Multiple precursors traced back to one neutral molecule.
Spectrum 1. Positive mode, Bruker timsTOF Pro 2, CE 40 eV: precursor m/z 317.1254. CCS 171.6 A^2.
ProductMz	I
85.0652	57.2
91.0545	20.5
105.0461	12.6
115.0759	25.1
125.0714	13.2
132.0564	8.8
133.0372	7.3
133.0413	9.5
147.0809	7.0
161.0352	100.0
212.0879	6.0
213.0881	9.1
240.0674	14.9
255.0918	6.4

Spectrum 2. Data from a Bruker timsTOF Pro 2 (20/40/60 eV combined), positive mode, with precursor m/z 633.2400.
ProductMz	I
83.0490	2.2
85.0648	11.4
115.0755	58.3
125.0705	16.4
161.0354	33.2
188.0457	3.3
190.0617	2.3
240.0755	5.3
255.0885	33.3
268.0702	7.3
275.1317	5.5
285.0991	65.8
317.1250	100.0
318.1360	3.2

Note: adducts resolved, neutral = 316.1181 from 317.1254 as [M+H]+; 316.1164 from 633.2400 as [2M+H]+.
FORMULA	C15H16N4O4
FRAGMENTS	from the [2M+H]+ precursor, 317.1250 C15H17N4O4+, 285.0991 C14H13N4O3+, 255.0885 C13H11N4O2+, 125.0705 C6H9N2O+, 115.0755 C6H11O2+
SMILES	COC1(c2noc(-c3cccc4[nH]c(=O)[nH]c34)n2)CCOCC1
